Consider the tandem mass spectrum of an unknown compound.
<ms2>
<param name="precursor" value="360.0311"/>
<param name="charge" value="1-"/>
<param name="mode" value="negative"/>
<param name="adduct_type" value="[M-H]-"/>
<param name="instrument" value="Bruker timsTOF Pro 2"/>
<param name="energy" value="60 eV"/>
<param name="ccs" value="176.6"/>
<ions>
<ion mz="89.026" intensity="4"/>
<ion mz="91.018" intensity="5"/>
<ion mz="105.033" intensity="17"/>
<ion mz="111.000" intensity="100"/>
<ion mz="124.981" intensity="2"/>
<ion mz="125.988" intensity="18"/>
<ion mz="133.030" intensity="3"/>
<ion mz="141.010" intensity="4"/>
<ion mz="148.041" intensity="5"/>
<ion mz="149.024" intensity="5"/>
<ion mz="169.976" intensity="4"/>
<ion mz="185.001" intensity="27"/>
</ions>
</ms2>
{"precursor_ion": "C14H15ClNO6S-", "formula": "C14H16ClNO6S", "smiles": "C1CCC(C)(C(=O)O)N1S(=O)(=O)c1ccc(C(=O)OC)c(Cl)c1"}
